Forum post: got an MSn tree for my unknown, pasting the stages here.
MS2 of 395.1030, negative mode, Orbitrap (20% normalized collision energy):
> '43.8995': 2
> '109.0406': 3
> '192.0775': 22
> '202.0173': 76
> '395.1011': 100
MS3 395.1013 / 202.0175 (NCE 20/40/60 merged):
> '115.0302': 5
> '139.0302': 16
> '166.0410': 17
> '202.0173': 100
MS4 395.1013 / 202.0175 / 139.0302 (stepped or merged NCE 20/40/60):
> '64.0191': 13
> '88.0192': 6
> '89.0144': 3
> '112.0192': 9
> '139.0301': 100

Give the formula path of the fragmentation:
C19H16ClN6O2-, minus C9H11N3O2 gives C10H5ClN3-, minus CH2ClN gives C9H3N2-
Ion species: [M-H]-. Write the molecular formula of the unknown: C19H17ClN6O2. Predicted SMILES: CC(=O)c1cc(C(=O)NC(C)Cn2ccc(-c3ccc(C#N)c(Cl)c3)n2)[nH]n1.
